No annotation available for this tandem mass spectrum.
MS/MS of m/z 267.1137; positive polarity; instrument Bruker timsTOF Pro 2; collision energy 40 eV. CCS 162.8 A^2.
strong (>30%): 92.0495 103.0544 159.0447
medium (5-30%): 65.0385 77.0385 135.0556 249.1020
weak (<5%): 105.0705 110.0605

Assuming [M+H]+, what neutral mass results? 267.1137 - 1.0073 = 266.1064 Da.
The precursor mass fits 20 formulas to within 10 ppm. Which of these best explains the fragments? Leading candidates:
C13H15FN2O3 -0.9 ppm, 98%
C16H14N2O2 +3.4 ppm, 100%
C9H11FN8O +9.2 ppm, 100%
C13H18N2O2S -9.3 ppm, 98%
Equal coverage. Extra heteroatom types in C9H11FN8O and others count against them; C16H14N2O2 stands (+3.4 ppm, RDBE 11).
Assigned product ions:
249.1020 C16H13N2O+, loss of water (H2O)
159.0447 C10H7O2+, loss of C6H8N2
135.0556 C7H7N2O+, loss of C9H8O
103.0544 C8H7+, loss of C8H8N2O2
92.0495 C6H6N+, loss of C10H9NO2
Portions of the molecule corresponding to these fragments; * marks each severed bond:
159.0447 *C(=O)c1cc2cc(C)ccc2o1
135.0556 *C(=O)Nc1cccc(C)n1
92.0495 *c1cccc(C)n1
Structure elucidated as Cc1ccc2oc(C(=O)Nc3cccc(C)n3)cc2c1; its formula is C16H14N2O2.
